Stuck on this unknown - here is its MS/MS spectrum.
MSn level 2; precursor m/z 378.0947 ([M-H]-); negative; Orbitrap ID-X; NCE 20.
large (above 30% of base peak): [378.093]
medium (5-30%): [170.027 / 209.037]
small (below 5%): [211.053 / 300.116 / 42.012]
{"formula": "C17H21N3O3S2", "smiles": "CCCc1cc(C(=O)NN=C(C)c2ccc(NS(C)(=O)=O)cc2)cs1"}
